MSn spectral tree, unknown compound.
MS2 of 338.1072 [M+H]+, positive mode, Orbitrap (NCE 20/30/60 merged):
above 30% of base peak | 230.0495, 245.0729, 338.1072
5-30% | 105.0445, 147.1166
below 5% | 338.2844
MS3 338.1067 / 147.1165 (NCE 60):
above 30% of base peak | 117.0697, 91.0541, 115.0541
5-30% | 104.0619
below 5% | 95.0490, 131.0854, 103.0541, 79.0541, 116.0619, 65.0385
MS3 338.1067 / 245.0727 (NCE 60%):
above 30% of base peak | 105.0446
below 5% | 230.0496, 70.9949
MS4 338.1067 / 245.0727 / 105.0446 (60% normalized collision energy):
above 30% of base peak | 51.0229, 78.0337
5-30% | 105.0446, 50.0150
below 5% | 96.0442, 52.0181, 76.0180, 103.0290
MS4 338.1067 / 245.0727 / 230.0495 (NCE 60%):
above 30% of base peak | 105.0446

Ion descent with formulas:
C17H16N5OS+, minus C6H5O gives C11H11N5S+, minus CH3 gives C10H8N5S+
Q: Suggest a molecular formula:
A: C17H15N5OS
Q: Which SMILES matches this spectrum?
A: CCC(Oc1ccccc1)c1nn2c(-c3cccnc3)nnc2s1
